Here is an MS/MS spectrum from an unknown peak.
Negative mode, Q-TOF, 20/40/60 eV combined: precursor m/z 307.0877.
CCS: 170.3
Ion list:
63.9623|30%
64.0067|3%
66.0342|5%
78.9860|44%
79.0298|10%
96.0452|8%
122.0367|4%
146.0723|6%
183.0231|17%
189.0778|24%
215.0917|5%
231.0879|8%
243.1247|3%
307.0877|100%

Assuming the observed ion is [M-H]-, M is 307.0877 + 1.0073 = 308.0950 Da.
The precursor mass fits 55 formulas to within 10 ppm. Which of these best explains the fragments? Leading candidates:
C10H17FN4O4S -1.6 ppm, 85%
C13H16N4O3S +2.2 ppm, 100%
C11H21N2O4PS -3.2 ppm, 100%
C12H21ClN2O3S -3.8 ppm, 97%
C9H20F3N2O2PS +4.7 ppm, 82%
Result: C13H16N4O3S (+2.2 ppm, RDBE 8). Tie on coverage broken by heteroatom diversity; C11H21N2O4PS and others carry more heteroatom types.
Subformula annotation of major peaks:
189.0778 C9H9N4O-, loss of C4H6O2S
146.0723 C8H8N3-, loss of C5H7NO3S
122.0367 C5H4N3O-, loss of C8H11NO2S
96.0452 C5H6NO-, loss of C8H9N3O2S
79.0298 C4H3N2-, loss of C9H12N2O3S
78.9860 CH3O2S-, loss of C12H12N4O
66.0342 C4H4N-, loss of C9H11N3O3S
63.9623 O2S-, loss of C13H15N4O
Cleaved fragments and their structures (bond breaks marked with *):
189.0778 *NC(=O)c1cnn(C)c1-n1cccc1
146.0723 *c1cnn(C)c1-n1cccc1
122.0367 *NC(=O)c1cnn(C)c1*
79.0298 *c1cnn(C)c1*
It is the C13H16N4O3S compound drawn as Cn1ncc(C(=O)NC2CCS(=O)(=O)C2)c1-n1cccc1.
